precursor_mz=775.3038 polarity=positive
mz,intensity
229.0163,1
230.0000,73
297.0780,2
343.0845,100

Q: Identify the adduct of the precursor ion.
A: [2M+Na]+
Q: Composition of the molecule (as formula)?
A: C18H24N4O3S
Q: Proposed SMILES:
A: c1ccnc(-c2nc(C(=O)NC(C(=O)OC(C)(C)C)C(C)CC)cs2)n1
Q: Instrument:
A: Bruker timsTOF Pro 2
Q: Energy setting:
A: 60 eV
Q: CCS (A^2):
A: 264.5
